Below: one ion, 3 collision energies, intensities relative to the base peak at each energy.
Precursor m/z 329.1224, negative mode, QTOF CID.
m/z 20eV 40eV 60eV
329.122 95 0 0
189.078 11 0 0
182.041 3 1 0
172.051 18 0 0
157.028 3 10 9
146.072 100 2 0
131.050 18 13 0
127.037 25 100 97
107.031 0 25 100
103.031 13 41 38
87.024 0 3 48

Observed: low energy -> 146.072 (C8H8N3-) base peak; high energy -> 107.031 (C7H4F-) base peak.
1. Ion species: [M-H]-
2. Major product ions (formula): 189.078 C9H9N4O-; 172.051 C9H6N3O-; 146.072 C8H8N3-; 127.037 C7H5F2-; 107.031 C7H4F-; 103.031 C6H3N2-; 87.024 C7H3-
3. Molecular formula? C17H16F2N4O
4. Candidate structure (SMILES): CN(CC(=O)NCCc1cc(F)cc(F)c1)c1ccc(C#N)cn1
